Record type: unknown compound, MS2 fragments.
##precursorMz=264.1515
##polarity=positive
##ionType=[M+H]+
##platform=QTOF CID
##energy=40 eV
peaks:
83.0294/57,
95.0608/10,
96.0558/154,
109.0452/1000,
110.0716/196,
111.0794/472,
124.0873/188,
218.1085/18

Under [M+H]+, neutral M equals 264.1515 - 1.0073 = 263.1442 Da.
Accurate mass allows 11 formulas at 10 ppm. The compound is C14H18FN3O (+3.2 ppm, 7 rings plus double bonds).
Subformula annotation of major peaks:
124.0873 C6H10N3+, loss of C8H9FO
110.0716 C5H8N3+, loss of C9H11FO
109.0452 C7H6F+, loss of C7H13N3O; fluorobenzyl
Formula C14H18FN3O - structure c1(CNc2c(C)c(C)nn2CCO)ccc(F)cc1.
Some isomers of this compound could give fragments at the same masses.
